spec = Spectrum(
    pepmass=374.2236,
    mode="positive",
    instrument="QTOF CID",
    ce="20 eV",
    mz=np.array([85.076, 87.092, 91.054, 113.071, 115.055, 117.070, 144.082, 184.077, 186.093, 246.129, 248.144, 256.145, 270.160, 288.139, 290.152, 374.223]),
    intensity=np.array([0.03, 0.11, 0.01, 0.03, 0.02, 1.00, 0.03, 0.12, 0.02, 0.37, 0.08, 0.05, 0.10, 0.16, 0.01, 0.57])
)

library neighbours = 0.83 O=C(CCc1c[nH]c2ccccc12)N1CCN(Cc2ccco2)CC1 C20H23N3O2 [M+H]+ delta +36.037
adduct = [M+H]+
formula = C24H27N3O
fragments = 184.077 C12H10NO+; 117.070 C9H9+; 87.092 C4H11N2+
groups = amide; tertiary amine; benzene ring; indole; piperazine
smiles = O=C(CCc1c[nH]c2ccccc12)N1CCN(CC=Cc2ccccc2)CC1
